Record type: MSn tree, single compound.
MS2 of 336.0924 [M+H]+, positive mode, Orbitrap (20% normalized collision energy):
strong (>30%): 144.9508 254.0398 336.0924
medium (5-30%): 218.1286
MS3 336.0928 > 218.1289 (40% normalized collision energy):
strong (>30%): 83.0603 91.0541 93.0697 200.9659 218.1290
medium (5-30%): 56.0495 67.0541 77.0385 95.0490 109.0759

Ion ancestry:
C16H19ClN3OS+ -(C4H3ClS)-> C12H16N3O+
Which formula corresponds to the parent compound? C16H18ClN3OS. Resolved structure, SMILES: Cc1cnn(C2CC3CCC(C2)N3C(=O)c2ccc(Cl)s2)c1.
